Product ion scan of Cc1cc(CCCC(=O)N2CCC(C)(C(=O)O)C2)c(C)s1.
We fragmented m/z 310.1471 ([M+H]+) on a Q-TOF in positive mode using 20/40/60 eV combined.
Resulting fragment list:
Tall, 30-100%: 181.069	130.087	125.043	310.147
Medium, 5-30%: 198.113	139.058	84.081	153.074	111.027	112.076	163.058
Short, 0-5%: 91.055	97.011	119.086
CCS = 171.1
